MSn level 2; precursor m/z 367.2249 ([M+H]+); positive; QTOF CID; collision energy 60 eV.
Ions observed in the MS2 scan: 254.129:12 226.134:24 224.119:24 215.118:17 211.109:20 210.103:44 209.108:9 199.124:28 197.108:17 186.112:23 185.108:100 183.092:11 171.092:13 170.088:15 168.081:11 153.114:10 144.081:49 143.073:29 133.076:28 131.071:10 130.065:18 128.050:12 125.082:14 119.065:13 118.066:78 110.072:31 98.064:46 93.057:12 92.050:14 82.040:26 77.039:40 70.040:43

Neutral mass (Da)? 366.2168. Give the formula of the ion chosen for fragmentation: C20H27N6O+. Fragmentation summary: 210.103 C13H12N3+; 199.124 C13H15N2+; 185.108 C12H13N2+; 133.076 C8H9N2+; 110.072 C5H8N3+; 82.040 C3H4N3+; 77.039 C6H5+; 70.040 C2H4N3+. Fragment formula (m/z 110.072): C5H8N3+. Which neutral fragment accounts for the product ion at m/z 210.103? C7H15N3O. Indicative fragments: 77.039 = phenyl. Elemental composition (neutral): C20H26N6O. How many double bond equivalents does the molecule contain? 11. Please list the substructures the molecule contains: tertiary amine; benzene ring; morpholine; pyrazole. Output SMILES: CCn1ncnc1CN1CCOCC1c1c(C)nn(-c2ccccc2)c1C.
